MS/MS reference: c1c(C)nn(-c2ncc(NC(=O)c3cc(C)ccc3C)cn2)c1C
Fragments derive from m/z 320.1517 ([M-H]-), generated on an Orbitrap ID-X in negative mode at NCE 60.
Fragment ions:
above 30% of base peak: [41.9980 188.0931]
5-30%: [95.0608 120.0558 147.0666 173.0456 173.0697 189.0771 214.0725 275.1287 320.1503]
